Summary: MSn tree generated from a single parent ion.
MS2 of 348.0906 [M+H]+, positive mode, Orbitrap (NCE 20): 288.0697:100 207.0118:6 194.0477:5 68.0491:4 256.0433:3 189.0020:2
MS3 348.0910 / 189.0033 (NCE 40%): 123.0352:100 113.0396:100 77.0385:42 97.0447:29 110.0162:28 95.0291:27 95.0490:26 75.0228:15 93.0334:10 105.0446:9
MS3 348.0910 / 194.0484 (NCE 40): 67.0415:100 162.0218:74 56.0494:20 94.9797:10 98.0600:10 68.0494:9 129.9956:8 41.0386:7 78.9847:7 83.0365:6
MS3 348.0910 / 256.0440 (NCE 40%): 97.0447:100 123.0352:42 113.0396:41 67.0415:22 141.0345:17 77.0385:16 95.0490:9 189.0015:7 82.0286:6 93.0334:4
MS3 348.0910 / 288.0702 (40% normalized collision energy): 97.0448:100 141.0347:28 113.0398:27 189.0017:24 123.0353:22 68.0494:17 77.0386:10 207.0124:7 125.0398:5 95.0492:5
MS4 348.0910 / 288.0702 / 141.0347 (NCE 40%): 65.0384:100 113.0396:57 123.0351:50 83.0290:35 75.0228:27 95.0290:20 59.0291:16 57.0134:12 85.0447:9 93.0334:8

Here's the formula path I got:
C14H19FNO6S+, minus C8H7FO2 gives C6H12NO4S+
C14H19FNO6S+, minus C3H8O3 gives C11H11FNO3S+
C14H19FNO6S+, minus C2H4O2 gives C12H15FNO4S+
1. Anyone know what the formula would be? C14H18FNO6S
2. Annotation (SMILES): O(C)C(=O)C1CC(OC)CN1S(=O)(=O)c1cc(F)ccc1OC
